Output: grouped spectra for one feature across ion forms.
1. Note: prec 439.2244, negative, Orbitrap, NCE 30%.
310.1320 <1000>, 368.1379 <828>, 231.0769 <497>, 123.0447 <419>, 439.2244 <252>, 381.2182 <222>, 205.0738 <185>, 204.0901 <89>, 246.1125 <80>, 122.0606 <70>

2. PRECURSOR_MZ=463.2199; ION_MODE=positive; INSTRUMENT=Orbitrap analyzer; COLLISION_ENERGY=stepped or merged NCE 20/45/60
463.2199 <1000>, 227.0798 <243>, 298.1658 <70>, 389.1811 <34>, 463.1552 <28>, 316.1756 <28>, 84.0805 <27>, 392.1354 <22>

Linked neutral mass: 440.2317 from 439.2244 as [M-H]-, 440.2307 from 463.2199 as [M+Na]+
1. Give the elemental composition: C25H32N2O5
2. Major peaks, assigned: from the [M+Na]+ precursor, 227.0798 C11H12N2NaO2+
3. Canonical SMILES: c1c(NC(=O)COc2cccc(OC)c2)ccc2c1N(CCC(C)C)C(=O)C(C)(C)CO2
